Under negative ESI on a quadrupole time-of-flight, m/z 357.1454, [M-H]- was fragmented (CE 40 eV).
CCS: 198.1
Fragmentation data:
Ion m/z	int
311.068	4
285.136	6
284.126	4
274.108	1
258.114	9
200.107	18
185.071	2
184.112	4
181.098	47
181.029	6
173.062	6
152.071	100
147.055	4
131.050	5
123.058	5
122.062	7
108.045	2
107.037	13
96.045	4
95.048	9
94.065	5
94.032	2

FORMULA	C19H22N2O5
SMILES	Cc1cc(C2(NC(=O)CCc3ccc(C(=O)O)cc3)CCOCC2)on1
